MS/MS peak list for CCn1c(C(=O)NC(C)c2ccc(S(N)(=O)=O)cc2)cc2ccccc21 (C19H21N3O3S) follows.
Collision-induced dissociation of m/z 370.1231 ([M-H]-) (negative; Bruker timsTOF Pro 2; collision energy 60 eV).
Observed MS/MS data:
intense (> 30 %) | 116.0510	118.0666	182.0289
moderate (5–30 %) | 79.9810	156.0123	291.1147
faint (≤ 5 %) | 92.0499	118.0296	119.0511
CCS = 204.4
